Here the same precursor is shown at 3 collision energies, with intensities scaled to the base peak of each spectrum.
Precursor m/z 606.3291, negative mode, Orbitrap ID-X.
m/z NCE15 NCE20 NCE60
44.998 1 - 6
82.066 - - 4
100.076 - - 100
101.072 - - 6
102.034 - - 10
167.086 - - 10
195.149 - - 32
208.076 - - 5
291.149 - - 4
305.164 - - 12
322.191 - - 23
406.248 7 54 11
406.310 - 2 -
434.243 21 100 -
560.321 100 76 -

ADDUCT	[M+HCOO]-
FORMULA	C32H43N5O4
CLASS	Amino acids, peptides, and analogues
SMILES	O=C1C(NC(=O)C(C)NC)CN(C(=O)CC(C)C)CCC2CCC(C(=O)NC(c3ccccc3)c3ccccc3)N12
